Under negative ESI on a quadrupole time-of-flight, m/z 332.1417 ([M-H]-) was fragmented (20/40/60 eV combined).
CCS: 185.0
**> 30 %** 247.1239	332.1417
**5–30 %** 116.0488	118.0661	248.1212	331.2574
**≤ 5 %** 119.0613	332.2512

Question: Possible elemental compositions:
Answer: C11H21FN7O2P (+3.4 ppm), C20H19N3O2 (+3.8 ppm), C12H26F2NO5P (-8.1 ppm), C9H21F2N5O6 (+9.0 ppm); 47 CHNOPSFCl formulas within 10 ppm
Question: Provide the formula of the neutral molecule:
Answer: C20H19N3O2
Question: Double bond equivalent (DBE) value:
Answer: 13
Question: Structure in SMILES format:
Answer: Cc1cc(C(=O)Nc2ccccc2CN2CCc3ccccc32)on1
Question: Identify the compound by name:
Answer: N-{2-[(2,3-dihydro-1H-indol-1-yl)methyl]phenyl}-3-methyl-1,2-oxazole-5-carboxamide
